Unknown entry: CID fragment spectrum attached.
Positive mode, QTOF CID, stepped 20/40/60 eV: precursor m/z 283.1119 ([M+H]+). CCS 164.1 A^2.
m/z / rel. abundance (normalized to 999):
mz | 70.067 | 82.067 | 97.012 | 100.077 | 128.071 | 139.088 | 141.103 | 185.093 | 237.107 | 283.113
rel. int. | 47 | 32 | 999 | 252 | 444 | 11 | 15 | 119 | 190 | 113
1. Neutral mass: 282.1038
2. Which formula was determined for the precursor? C13H19N2O3S+
3. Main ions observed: 237.107 C12H17N2OS+, 185.093 C8H13N2O3+, 128.071 C6H10NO2+, 100.077 C5H10NO+, 97.012 C5H5S+, 82.067 C5H8N+, 70.067 C4H8N+
4. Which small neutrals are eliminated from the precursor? CH2O2 (formic acid (or H2O + CO)) to 237.107
5. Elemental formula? C13H18N2O3S
6. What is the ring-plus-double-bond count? 6
7. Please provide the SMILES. CN(Cc1cccs1)C(=O)CN1CCCC1C(=O)O
8. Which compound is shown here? 1-({methyl[(thiophen-2-yl)methyl]carbamoyl}methyl)pyrrolidine-2-carboxylic acid
